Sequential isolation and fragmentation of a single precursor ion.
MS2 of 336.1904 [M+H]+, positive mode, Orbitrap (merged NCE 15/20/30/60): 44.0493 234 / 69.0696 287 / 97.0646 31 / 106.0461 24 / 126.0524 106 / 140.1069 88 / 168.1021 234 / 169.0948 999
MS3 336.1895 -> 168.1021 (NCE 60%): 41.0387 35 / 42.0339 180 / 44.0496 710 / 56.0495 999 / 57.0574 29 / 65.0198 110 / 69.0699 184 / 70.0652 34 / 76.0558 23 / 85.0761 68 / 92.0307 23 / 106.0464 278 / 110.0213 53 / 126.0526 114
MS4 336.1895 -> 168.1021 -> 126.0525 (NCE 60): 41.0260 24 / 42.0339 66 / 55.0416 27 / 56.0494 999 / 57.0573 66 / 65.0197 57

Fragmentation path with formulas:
C15H25F3N3O2+ -(C6H11F3N2)-> C9H14NO2+
FORMULA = C15H24F3N3O2
SMILES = CC(NC(=O)C1CCCC1)C(=O)N1CCN(CC(F)(F)F)CC1
NAME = N-{1-oxo-1-[4-(2,2,2-trifluoroethyl)piperazin-1-yl]propan-2-yl}cyclopentanecarboxamide
